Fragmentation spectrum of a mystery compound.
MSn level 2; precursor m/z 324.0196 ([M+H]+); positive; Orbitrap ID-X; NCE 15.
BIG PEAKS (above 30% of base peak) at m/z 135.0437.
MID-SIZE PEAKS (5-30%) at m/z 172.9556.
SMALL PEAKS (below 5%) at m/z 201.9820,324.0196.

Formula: C15H11Cl2NO3
Class: Benzene and substituted derivatives / Benzoic acids and derivatives
Groups: amide; benzene ring; aryl chloride
Smiles: O=C(NCc1ccc2c(c1)OCO2)c1c(Cl)cccc1Cl
Name: Alda-1
